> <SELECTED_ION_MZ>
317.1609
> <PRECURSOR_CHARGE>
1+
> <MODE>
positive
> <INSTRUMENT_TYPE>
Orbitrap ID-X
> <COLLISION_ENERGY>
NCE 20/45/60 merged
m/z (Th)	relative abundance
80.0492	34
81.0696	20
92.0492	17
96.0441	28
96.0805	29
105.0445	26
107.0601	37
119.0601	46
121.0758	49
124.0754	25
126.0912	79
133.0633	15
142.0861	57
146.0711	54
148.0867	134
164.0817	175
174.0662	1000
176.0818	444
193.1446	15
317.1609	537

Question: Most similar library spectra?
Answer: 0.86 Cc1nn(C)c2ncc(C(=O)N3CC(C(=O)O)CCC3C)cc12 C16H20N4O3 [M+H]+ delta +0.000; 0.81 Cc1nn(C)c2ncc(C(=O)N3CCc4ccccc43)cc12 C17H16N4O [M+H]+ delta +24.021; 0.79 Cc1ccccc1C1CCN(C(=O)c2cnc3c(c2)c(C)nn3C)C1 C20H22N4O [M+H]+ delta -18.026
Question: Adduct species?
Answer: [M+H]+
Question: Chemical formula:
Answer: C16H20N4O3
Question: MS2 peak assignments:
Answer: 176.0818 C9H10N3O+, 174.0662 C9H8N3O+, 148.0867 C8H10N3+
Question: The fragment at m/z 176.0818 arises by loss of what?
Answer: C7H11NO2
Question: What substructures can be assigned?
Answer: carboxylic acid, amide, pyridine, piperidine, pyrazole
Question: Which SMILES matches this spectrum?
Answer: Cc1nn(C)c2ncc(C(=O)N3CCCC(CC(=O)O)C3)cc12
Question: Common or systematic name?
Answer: 2-(1-{1,3-dimethyl-1H-pyrazolo[3,4-b]pyridine-5-carbonyl}piperidin-3-yl)acetic acid
